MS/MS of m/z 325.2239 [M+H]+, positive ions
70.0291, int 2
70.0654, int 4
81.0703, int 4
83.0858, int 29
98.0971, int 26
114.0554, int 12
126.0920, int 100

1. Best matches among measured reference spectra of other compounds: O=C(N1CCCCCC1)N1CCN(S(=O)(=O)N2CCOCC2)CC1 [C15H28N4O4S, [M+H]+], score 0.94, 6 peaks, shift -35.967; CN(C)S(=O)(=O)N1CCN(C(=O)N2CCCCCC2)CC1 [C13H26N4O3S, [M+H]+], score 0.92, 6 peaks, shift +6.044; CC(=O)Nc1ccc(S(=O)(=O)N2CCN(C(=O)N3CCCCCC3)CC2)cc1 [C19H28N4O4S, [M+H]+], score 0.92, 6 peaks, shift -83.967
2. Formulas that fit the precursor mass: C16H28N4O3 (+1.5 ppm), C11H29ClN8O (+4.1 ppm), C15H32O7 (+5.6 ppm), C13H32N4O3S (-8.9 ppm); 18 CHNOPSFCl formulas within 10 ppm
3. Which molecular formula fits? C16H28N4O3
4. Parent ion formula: C16H29N4O3+
5. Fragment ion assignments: 126.0920 C7H12NO+; 114.0554 C5H8NO2+; 98.0971 C6H12N+; 83.0858 C6H11+; 81.0703 C6H9+; 70.0654 C4H8N+
6. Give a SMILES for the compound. O=C(N1CCCCCC1)N1CCN(C(=O)N2CCOCC2)CC1
7. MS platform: Bruker timsTOF Pro 2
8. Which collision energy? 40 eV
9. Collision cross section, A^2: 175.2
